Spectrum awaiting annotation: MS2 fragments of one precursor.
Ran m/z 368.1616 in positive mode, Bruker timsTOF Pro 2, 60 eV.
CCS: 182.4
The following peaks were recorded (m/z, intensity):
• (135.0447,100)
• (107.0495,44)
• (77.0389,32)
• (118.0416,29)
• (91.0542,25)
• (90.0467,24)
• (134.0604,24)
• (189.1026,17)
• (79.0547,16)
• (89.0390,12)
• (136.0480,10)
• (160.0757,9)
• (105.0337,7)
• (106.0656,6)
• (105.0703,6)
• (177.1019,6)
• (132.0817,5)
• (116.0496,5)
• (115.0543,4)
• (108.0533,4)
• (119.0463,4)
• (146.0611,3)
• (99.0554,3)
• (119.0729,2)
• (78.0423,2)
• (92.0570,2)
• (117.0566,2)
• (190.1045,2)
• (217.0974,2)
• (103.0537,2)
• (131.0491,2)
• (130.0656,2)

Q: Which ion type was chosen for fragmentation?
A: [M+H]+
Q: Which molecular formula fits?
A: C20H21N3O4
Q: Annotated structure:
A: Cc1ccc(O)c(C(=O)NCc2ccc(C(=O)N3CCNC(=O)C3)cc2)c1
Q: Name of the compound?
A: 2-hydroxy-5-methyl-N-{[4-(3-oxopiperazine-1-carbonyl)phenyl]methyl}benzamide
